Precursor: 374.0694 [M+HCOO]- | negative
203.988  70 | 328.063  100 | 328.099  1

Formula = C12H16ClN5O2S
Neutral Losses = CH2O2 (formic acid from the adduct) to 328.063
Rdbe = 7
Smiles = Cc1cc(S(=O)(=O)NCc2nc(N(C)C)n[nH]2)ccc1Cl
Instrument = Orbitrap ID-X
Collision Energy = 15% (normalized)
